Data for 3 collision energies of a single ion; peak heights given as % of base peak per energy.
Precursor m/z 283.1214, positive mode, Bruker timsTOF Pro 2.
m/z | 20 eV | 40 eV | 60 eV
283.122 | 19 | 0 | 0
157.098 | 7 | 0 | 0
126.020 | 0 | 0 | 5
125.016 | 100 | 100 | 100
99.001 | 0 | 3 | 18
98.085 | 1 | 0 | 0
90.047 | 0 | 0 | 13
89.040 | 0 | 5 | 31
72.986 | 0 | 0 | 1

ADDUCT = [M+H]+
FORMULA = C14H19ClN2O2
SMILES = CC1CNCCN1C(=O)COCc1ccccc1Cl
NAME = 2-[(2-chlorophenyl)methoxy]-1-(2-methylpiperazin-1-yl)ethan-1-one
